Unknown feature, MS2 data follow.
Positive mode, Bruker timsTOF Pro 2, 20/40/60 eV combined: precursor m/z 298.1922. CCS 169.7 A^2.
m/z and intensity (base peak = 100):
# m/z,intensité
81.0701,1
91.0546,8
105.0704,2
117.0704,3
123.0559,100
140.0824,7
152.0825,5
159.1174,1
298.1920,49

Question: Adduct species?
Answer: [M+H]+
Question: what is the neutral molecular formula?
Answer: C18H23N3O
Question: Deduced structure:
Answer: Cc1cc(C(=O)N2CCCC2(C)Cc2ccccc2)nn1C
